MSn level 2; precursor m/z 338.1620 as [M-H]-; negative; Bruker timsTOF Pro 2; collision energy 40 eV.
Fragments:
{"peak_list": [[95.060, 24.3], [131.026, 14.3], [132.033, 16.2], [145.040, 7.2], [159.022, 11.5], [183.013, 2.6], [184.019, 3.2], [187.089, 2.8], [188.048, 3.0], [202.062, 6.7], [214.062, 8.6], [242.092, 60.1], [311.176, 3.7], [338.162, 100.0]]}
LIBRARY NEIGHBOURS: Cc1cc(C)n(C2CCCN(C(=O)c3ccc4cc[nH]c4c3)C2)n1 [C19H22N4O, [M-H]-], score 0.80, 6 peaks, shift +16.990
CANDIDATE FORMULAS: C14H26FNO7 (-0.2 ppm), C18H21N5O2 (-0.7 ppm), C11H26N5O5P (+6.3 ppm), C10H26ClN9S (-8.1 ppm); 30 CHNOPSFCl formulas within 10 ppm
FORMULA: C18H21N5O2
GROUPS: amide; benzene ring; piperidine; imidazole
SMILES: CCc1nccn1C1CCCN(C(=O)c2ccc3[nH]c(=O)[nH]c3c2)C1
